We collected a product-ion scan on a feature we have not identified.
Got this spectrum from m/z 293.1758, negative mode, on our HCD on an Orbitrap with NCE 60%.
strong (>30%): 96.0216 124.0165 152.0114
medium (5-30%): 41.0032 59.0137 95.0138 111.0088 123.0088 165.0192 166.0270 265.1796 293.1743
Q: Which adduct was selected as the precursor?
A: [M-H]-
Q: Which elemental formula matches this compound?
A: C17H26O4
Q: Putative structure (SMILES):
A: CCCCCCCCCCCC1=C(O)C(=O)C=C(O)C1=O
Q: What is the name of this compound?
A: Embelin
Q: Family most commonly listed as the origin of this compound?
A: Primulaceae
